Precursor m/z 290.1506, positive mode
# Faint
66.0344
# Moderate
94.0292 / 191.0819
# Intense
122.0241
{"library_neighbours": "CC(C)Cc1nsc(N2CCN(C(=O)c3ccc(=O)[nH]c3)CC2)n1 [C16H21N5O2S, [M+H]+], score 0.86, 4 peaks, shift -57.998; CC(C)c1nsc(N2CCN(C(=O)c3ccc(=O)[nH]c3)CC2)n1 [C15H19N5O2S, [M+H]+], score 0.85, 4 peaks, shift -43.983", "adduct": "[M+H]+", "neutral_mass": "289.1426", "formula": "C15H19N3O3", "smiles": "NC(=O)C1CCCN1C(=O)c1ccnc(OC2CCC2)c1", "instrument": "Bruker timsTOF Pro 2", "collision_energy": "40 eV", "ccs": "170.3"}
